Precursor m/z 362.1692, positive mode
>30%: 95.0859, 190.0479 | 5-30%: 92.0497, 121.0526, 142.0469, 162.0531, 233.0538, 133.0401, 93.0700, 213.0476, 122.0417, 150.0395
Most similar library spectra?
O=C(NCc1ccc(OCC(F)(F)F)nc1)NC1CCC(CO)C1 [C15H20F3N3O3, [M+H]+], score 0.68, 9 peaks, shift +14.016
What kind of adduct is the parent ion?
[M+H]+
Possible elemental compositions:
C16H22F3N3O3 (+1.7 ppm), C22H23N3S (+1.8 ppm), C17H29FNO2PS (-5.9 ppm), C11H29ClN5O4P (-7.3 ppm), C14H30ClFNO4P (+9.5 ppm); 67 CHNOPSFCl formulas within 10 ppm
Assigned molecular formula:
C16H22F3N3O3
Formula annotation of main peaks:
190.0479 C8H7F3NO+, 95.0859 C7H11+, 92.0497 C6H6N+
Can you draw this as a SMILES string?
O=C(NCc1ccnc(OCC(F)(F)F)c1)NC1CCCCC1CO
Instrument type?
Bruker timsTOF Pro 2
Collision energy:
60 eV
Collision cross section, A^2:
179.7
